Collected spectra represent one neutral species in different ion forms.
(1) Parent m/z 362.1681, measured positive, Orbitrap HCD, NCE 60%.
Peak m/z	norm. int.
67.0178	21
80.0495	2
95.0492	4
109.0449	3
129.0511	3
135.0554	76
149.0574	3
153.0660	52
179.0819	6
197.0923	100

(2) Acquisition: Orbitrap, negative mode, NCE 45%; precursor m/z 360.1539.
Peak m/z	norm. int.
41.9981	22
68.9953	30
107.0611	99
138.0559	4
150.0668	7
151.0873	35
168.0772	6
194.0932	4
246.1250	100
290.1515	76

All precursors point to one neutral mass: 361.1608 from 362.1681 as [M+H]+; 361.1612 from 360.1539 as [M-H]-.
formula	C16H22F3N3O3
fragments	from the [M+H]+ precursor, 179.0819 C9H11N2O2+; 153.0660 C7H9N2O2+; 135.0554 C7H7N2O+; 95.0492 C6H7O+; 67.0178 C4H3O+
smiles	CC1Cc2c(C(=O)NC3CCC(O)(C(F)(F)F)CC3)n[nH]c2C(C)O1
